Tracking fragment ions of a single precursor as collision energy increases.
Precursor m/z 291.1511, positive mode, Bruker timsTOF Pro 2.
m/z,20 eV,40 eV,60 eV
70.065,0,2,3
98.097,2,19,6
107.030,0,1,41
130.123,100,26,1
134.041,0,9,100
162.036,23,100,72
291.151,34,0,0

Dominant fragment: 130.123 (C7H16NO+) at low energy, 134.041 (C8H5FN+) at high energy.
1. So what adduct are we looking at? [M+H]+
2. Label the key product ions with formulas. 162.036 C9H5FNO+; 134.041 C8H5FN+; 130.123 C7H16NO+; 98.097 C6H12N+
3. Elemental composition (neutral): C16H19FN2O2
4. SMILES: COCC1(C)CCN(C(=O)c2c[nH]c3cccc(F)c23)C1
